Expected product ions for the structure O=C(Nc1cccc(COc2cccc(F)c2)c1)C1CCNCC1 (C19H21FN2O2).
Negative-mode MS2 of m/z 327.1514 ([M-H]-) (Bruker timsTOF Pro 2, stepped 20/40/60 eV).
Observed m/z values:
| m/z | rel. int. | ion |
|---|---|---|
| 111.0257 | 657 | C6H4FO- |
| 132.0459 | 75 | C8H6NO- |
| 216.0829 | 266 | C13H11FNO- |
| 216.1262 | 423 | C13H16N2O- |
| 327.1505 | 999 | C19H20FN2O2- |
CCS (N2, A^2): 196.1
